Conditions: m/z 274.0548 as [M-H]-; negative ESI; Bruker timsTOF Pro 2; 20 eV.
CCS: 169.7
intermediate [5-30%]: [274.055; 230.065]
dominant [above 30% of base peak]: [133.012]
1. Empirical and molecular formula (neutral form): C14H13NO3S
2. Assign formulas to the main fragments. 230.065 C13H12NOS-, 133.012 C8H5S-
3. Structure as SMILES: O=C(O)C1CCN(C(=O)c2cc3ccccc3s2)C1
